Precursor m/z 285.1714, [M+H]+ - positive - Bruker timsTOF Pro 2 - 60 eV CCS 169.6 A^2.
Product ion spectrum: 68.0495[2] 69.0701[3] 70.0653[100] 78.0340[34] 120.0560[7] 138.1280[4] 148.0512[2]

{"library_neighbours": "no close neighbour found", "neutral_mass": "284.1637", "candidate_formulas": "C16H20N4O (+1.5 ppm), C8H24N6O3S (+3.7 ppm), C14H25N2O2P (-4.4 ppm), C15H25ClN2O (-5.0 ppm), C15H24O5 (+6.2 ppm); 17 CHNOPSFCl formulas within 10 ppm", "formula": "C16H20N4O", "fragments": "120.0560 C6H6N3+; 78.0340 C5H4N+; 70.0653 C4H8N+", "diagnostic_ions": "70.0653 = pyrrolinium (proline/pyrrolidine immonium)", "groups": "tertiary amine; pyridine; pyrrolidine", "smiles": "c1ccc(-c2noc(C3CCCN3C3CCCC3)n2)nc1"}
